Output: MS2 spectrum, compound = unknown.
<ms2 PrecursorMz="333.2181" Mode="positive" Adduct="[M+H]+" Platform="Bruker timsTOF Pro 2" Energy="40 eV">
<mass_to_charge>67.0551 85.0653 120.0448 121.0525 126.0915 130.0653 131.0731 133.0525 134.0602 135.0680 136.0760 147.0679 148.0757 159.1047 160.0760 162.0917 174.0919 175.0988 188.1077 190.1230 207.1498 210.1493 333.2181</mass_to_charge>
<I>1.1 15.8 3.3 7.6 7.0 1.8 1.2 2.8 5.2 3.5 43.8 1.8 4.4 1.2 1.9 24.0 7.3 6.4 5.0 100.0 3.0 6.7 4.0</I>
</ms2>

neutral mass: 332.2100
formula: C19H28N2O3
rdbe: 7
groups: amide; methoxy; aniline nitrogen; benzene ring; piperidine
smiles: COc1ccccc1N1CCC(NC(=O)CC2CCCCO2)CC1
